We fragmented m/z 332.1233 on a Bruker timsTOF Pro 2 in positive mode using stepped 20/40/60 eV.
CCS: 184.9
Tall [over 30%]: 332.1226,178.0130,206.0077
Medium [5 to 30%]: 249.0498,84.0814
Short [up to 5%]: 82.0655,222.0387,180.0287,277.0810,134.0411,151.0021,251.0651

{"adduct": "[M+H]+", "formula": "C17H18FN3OS", "rdbe": "10", "groups": "amide; tertiary amine; benzene ring; piperidine; thiazole; aryl fluoride", "smiles": "O=C(c1cnc(-c2ccccc2F)s1)N1CCN2CCC1CC2", "name": "4-[2-(2-fluorophenyl)-1,3-thiazole-5-carbonyl]-1,4-diazabicyclo[3.2.2]nonane"}
